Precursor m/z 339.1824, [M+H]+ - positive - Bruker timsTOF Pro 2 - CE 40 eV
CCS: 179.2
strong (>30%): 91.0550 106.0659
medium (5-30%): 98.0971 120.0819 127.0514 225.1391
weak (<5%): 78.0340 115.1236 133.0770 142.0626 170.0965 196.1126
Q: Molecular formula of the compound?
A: C19H22N4O2
Q: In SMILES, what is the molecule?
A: CC(c1ccccn1)N(CC(=O)N1CCNC1=O)Cc1ccccc1
